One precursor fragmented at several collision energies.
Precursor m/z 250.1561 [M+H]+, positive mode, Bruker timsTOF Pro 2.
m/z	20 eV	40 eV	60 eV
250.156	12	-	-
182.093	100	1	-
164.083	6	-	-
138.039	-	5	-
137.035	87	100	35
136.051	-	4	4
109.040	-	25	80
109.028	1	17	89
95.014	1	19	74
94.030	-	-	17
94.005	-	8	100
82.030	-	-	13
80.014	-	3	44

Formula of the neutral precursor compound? C13H19N3O2. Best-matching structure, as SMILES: CCN(C(=O)c1ccc(=O)n(C)n1)C1CCCC1.
